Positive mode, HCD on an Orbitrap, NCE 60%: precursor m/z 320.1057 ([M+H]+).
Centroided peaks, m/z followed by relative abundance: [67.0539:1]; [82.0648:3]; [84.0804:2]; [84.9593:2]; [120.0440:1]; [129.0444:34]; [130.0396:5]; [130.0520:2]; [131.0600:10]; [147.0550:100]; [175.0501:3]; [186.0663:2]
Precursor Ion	C15H18N3O3S+
Formula	C15H17N3O3S
Rdbe	9
Groups	amide, benzene ring, piperidine
Smiles	CS(=O)(=O)C1CCN(C(=O)c2cnc3ccccc3n2)CC1
